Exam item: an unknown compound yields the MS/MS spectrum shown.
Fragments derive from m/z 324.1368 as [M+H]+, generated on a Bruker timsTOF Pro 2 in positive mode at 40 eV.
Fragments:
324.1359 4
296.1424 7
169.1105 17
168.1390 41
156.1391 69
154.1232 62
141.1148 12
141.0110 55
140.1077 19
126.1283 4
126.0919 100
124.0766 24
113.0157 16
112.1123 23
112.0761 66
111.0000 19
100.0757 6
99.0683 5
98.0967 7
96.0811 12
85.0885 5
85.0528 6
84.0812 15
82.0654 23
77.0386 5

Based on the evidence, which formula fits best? C17H22ClNO3. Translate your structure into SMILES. C1CC(C2CCOC2)CCN1C(=O)COc1ccc(Cl)cc1. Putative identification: 2-(4-chlorophenoxy)-1-[4-(oxolan-3-yl)piperidin-1-yl]ethan-1-one.
